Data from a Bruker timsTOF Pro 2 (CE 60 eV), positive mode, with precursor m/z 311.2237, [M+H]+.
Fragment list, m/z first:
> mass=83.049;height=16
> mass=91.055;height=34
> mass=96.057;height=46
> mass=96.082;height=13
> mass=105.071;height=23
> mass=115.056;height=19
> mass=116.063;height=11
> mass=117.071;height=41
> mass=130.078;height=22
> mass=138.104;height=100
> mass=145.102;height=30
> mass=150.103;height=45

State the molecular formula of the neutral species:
C19H26N4
Which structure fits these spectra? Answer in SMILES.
c1ccc2c(c1)CCCCC2NCc1nnc2n1CCCCC2
